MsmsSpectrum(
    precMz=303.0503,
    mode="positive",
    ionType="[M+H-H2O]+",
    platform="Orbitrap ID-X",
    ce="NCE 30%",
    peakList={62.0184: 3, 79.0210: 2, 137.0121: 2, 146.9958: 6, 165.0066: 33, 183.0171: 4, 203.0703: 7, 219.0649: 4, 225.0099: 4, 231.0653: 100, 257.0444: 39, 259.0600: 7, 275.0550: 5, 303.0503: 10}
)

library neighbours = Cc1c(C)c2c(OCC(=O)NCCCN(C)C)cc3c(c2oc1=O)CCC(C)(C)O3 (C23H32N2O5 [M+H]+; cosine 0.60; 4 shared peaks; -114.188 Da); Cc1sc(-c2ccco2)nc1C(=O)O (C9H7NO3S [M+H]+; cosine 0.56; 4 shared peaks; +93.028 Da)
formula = C15H12O8
neutral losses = CO2 (carbon dioxide) to 259.0600; CH2O2 (formic acid (or H2O + CO)) to 257.0444
class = Benzene and substituted derivatives / Benzoic acids and derivatives
groups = carboxylic acid, phenol, methoxy, benzene ring
smiles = c1(-c2c(C)cc(C(=O)O)oc2=O)cc(OC)cc(O)c1C(=O)O
name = alternarian acid
